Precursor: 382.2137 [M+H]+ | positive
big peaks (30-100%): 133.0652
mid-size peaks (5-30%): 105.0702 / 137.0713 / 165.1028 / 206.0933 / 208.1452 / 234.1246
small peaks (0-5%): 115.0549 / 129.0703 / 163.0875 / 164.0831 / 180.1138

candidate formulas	C17H30F3N3OS (+0.7 ppm), C15H33ClN5O2P (+1.0 ppm), C22H27N3O3 (+3.1 ppm), C17H25F2N7O (-6.4 ppm), C27H27NO (-7.5 ppm); 48 CHNOPSFCl formulas within 10 ppm
formula	C22H27N3O3
fragments	234.1246 C12H16N3O2+, 208.1452 C11H18N3O+, 206.0933 C10H12N3O2+, 165.1028 C9H13N2O+, 163.0875 C9H11N2O+, 137.0713 C7H9N2O+, 133.0652 C9H9O+, 105.0702 C8H9+
rdbe	11
groups	amide; benzene ring; pyridine; piperazine
smiles	CCOc1cccc(N2CCN(C(=O)CC3OCCc4ccccc43)CC2)n1
instrument	Bruker timsTOF Pro 2
collision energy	40 eV
ccs	189.0
